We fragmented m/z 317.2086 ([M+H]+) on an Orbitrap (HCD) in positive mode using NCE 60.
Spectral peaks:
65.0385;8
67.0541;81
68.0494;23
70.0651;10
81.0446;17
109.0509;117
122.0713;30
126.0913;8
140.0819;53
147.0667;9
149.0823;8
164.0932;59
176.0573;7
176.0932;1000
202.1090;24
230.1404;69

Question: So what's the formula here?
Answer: C16H24N6O
Question: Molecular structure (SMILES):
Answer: Cc1nc2ncnn2c(N2CCC(N3CCC(O)C3)CC2)c1C
